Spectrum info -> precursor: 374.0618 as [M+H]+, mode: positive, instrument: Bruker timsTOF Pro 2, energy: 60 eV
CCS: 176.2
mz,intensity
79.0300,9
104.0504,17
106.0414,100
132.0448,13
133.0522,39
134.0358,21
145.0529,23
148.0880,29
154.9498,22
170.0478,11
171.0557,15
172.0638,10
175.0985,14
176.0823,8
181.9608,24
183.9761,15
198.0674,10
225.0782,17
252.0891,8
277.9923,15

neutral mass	373.0538
precursor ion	C16H17BrN5O+
fragments	154.9498 C6H4Br+, 145.0529 C7H5N4+, 106.0414 C5H4N3+
formula	C16H16BrN5O
rdbe	11
groups	aniline nitrogen; benzene ring; pyrazole; pyrimidine; aryl bromide
smiles	c1(Oc2ccccc2Br)cc(Nc2cnn(CCC)c2)ncn1
